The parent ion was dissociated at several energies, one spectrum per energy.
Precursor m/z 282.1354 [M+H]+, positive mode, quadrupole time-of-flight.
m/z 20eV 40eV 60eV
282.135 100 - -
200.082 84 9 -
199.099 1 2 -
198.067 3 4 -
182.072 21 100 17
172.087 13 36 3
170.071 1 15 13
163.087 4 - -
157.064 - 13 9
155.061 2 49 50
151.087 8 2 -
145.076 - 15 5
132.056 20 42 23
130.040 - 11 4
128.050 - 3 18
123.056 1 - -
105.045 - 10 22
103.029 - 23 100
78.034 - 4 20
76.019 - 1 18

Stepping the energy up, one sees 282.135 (C15H16N5O+) lose its lead to 103.029 (C6H3N2+).
fragments	200.082 C11H10N3O+, 172.087 C10H10N3+, 170.071 C10H8N3+, 155.061 C10H7N2+, 145.076 C9H9N2+, 132.056 C7H6N3+, 130.040 C7H4N3+, 128.050 C9H6N+
formula	C15H15N5O
smiles	N#Cc1cccnc1N1CCC(c2nc(C3CC3)no2)C1
